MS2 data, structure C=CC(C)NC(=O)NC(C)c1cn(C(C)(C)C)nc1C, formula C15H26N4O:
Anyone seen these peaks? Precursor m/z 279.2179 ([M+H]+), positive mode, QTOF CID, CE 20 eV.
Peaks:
m=223.1559;h=1.00[C11H19N4O+] m=109.0768;h=0.68[C6H9N2+] m=83.0615;h=0.16[C4H7N2+] m=141.1031;h=0.11[C7H13N2O+] m=279.2191;h=0.04[C15H27N4O+] m=115.0873;h=0.04[C5H11N2O+] m=152.0827;h=0.02[C7H10N3O+]
